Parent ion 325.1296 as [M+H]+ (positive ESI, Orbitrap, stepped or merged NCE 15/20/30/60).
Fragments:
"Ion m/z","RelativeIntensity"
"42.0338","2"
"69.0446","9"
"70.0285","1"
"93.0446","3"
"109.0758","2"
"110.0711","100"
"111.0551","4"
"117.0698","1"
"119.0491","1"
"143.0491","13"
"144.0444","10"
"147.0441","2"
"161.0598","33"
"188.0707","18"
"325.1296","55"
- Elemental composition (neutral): C17H16N4O3
- Structure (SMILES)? Cc1ccc2c(c1)C(=O)N(C(C)C(=O)Nc1ccnc(C)n1)C2=O
